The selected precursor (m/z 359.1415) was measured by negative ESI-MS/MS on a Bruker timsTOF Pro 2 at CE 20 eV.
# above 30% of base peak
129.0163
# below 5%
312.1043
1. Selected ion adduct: [M+HCOO]-
2. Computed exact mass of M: 314.1442
3. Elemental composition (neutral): C15H20F2N2O3
4. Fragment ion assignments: 129.0163 C6H3F2O-
5. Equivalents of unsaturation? 6
6. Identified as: N-[2-(2,4-difluorophenoxy)ethyl]-3-(2-hydroxypropan-2-yl)azetidine-1-carboxamide
7. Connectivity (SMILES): CC(C)(O)C1CN(C(=O)NCCOc2ccc(F)cc2F)C1
